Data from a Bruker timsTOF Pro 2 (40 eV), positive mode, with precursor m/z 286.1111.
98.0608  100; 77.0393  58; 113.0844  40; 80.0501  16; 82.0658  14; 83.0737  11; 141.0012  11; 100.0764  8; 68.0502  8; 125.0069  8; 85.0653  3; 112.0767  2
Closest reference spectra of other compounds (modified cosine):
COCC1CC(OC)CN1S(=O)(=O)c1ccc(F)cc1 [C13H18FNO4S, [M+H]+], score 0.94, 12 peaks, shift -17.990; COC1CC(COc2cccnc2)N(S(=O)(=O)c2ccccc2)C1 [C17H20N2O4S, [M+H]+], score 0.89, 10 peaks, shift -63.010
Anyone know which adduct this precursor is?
[M+H]+
Suggest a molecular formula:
C13H19NO4S
List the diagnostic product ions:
77.0393 = phenyl
Inferred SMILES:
COCC1CC(OC)CN1S(=O)(=O)c1ccccc1
Library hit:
(2S,4S)-1-(benzenesulfonyl)-4-methoxy-2-(methoxymethyl)pyrrolidine
